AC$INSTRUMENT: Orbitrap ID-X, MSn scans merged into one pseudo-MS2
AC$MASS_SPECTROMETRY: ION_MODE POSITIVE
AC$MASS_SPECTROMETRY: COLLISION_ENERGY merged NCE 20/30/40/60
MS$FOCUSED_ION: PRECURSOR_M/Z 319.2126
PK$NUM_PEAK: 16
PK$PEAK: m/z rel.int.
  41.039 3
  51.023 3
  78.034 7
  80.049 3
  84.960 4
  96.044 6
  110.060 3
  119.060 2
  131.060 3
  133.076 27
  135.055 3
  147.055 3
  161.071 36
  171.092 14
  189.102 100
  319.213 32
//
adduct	[M+H]+
formula	C17H26N4O2
smiles	N1(CCO)CCN(C(=O)c2cccnc2N2CCCCC2)CC1
name	2-(4-{[2-(1-piperidinyl)-3-pyridinyl]carbonyl}-1-piperazinyl)ethanol
